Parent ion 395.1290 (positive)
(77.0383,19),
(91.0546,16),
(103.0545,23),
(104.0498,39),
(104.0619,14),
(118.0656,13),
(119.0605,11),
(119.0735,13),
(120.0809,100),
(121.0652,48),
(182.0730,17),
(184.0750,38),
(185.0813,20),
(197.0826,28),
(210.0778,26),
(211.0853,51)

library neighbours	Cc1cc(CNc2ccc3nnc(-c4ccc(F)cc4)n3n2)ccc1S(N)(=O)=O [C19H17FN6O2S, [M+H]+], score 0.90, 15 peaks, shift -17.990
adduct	[M+H]+
formula	C19H18N6O2S
precursor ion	C19H19N6O2S+
diagnostic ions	91.0546 = benzyl/tropylium; 77.0383 = phenyl
smiles	c1cc(NCc2ccc(S(N)(=O)=O)cc2C)nn2c(-c3ccccc3)nnc12
instrument	Bruker timsTOF Pro 2
collision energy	60 eV
ccs	189.8
